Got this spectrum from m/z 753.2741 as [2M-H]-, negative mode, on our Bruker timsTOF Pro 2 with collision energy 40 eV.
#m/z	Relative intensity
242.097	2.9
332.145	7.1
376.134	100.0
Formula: C18H23N3O4S
Smiles: Cc1ccc(C(=O)O)cc1S(=O)(=O)Nc1cnn(CC(C)C)c1C1CC1
Name: 3-{[5-cyclopropyl-1-(2-methylpropyl)-1H-pyrazol-4-yl]sulfamoyl}-4-methylbenzoic acid
